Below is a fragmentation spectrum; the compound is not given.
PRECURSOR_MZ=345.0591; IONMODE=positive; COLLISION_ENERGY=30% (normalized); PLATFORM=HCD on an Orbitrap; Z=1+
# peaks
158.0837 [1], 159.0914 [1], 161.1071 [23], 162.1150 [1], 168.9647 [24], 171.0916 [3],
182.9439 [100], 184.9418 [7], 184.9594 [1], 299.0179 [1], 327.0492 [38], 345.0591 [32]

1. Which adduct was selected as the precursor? [M+H]+
2. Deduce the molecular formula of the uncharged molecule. C17H17BrN2O
3. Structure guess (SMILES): O=C(Nc1ccccc1N1CCCC1)c1ccccc1Br
4. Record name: 2-bromo-N-(2-pyrrolidin-1-ylphenyl)benzamide
